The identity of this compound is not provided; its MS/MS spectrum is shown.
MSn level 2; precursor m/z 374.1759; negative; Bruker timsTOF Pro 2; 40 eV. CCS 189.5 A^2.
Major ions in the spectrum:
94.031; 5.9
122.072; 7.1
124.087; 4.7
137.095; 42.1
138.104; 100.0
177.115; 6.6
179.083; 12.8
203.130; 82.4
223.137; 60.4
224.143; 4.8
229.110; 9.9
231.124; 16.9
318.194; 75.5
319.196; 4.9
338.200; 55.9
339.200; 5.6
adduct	[M+Cl]-
neutral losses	ClH (hydrogen chloride) to 338.200
formula	C16H26FN5O2
groups	amide, tertiary amine, morpholine, pyrrolidine
smiles	N1(Cc2n[nH]c(C(C)(C)C)n2)CC(F)CC1C(=O)N1CCOCC1
name	4-[(2S,4R)-1-[(5-tert-butyl-1H-1,2,4-triazol-3-yl)methyl]-4-fluoropyrrolidine-2-carbonyl]morpholine
